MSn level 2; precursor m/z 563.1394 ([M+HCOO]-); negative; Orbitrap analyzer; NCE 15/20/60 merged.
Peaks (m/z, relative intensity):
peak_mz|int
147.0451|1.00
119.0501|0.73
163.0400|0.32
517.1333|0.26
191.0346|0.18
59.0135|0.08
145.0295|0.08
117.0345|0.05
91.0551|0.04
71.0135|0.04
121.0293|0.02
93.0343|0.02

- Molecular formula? C25H26O12
- Which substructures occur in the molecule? ester; lactone; phenol; alcohol; glycoside; benzene ring
- Inferred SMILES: O=C(C=Cc1ccc(O)cc1)OCC1=CC2OC(=O)C3=COC(OC4OC(CO)C(O)C(O)C4O)C1C32
- Identified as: 10-O-Coumaroyl-10-O-deacetylasperuloside
- Taxa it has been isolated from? Daphniphyllum himalense, Daphniphyllum himalaense, Daphniphyllum angustifolium
